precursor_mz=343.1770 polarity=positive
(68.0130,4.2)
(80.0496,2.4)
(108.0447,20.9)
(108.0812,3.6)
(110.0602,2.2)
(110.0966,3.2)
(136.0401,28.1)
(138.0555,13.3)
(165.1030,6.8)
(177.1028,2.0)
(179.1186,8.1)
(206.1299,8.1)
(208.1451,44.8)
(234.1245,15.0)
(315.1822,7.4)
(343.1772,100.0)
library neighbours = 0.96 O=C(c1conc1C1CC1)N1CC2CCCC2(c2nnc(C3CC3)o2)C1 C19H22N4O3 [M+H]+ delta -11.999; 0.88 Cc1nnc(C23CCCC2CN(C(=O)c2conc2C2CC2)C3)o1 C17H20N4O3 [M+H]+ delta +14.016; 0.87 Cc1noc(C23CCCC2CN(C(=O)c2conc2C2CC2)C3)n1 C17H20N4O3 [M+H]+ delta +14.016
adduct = [M+H]+
neutral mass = 342.1692
formula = C18H22N4O3
fragments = 315.1822 C17H23N4O2+; 234.1245 C12H16N3O2+; 208.1451 C11H18N3O+; 206.1299 C11H16N3O+; 179.1186 C10H15N2O+; 138.0555 C7H8NO2+; 136.0401 C7H6NO2+; 108.0447 C6H6NO+
groups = amide; pyrrolidine
smiles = CCc1nnc(C23CCCC2CN(C(=O)c2conc2C2CC2)C3)o1
instrument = Bruker timsTOF Pro 2
collision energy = 20/40/60 eV combined
ccs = 182.2
